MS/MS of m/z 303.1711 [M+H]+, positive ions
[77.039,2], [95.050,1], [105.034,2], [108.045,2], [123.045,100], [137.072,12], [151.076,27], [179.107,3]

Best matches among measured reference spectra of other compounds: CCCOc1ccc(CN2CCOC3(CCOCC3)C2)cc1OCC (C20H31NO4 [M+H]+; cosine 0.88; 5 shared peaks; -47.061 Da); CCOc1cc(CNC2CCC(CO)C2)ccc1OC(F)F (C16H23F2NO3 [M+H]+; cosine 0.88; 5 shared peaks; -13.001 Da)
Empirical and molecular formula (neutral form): C17H22N2O3
Propose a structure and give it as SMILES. CCOc1ccc(CNc2cc(CO)ccn2)cc1OCC
Which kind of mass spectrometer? Bruker timsTOF Pro 2
CE: 40 eV
Collision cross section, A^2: 178.0
